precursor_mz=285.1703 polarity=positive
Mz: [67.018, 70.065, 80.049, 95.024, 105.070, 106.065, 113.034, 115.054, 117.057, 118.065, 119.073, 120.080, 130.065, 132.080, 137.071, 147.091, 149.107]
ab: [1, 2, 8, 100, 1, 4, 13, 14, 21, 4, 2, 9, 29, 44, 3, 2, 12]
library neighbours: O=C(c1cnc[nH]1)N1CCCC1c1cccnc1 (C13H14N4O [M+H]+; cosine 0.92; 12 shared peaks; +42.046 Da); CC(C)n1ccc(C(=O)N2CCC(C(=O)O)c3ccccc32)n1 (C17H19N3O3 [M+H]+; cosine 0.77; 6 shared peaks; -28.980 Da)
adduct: [M+H]+
candidate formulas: C12H25FO6 (-1.7 ppm), C16H20N4O (-2.4 ppm), C9H17FN10 (+3.0 ppm), C13H26F2O2S (+3.0 ppm); 9 CHNOPSFCl formulas within 5 ppm
formula: C16H20N4O
groups: amide, pyridine, pyrrolidine, pyrazole
smiles: CC(C)n1nccc1C(=O)N1CCCC1c1cccnc1
instrument: Orbitrap ID-X
collision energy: NCE 60%
